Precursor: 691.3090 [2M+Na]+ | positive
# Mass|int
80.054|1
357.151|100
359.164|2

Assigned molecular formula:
C17H20F2N4O
Best-matching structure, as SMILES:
Cc1cc(C(=O)NC2CCN(C)C2c2ccc(F)c(F)c2)nn1C
MS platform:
Bruker timsTOF Pro 2
Which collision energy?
40 eV
Collision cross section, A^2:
259.6
